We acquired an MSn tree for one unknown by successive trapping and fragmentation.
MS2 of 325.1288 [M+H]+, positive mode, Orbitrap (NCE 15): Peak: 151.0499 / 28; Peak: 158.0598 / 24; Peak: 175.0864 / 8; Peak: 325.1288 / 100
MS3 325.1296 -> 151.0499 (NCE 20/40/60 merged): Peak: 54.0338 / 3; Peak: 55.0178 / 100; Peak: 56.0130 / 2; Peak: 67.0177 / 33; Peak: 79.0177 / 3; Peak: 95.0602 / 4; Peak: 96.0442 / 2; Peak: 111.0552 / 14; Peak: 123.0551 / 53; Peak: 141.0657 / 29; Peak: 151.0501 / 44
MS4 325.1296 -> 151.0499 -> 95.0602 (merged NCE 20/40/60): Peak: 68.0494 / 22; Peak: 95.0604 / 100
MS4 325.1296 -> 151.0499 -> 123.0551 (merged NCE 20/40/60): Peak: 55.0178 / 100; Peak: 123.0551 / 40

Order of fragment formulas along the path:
C17H17N4O3+ -(C10H10N2O)-> C7H7N2O2+ -(C2O2)-> C5H7N2+
C17H17N4O3+ -(C10H10N2O)-> C7H7N2O2+ -(CO)-> C6H7N2O+
FORMULA: C17H16N4O3
SMILES: Cc1cc(=O)n(CC(=O)NCc2ccc(-c3ccoc3)nc2)cn1
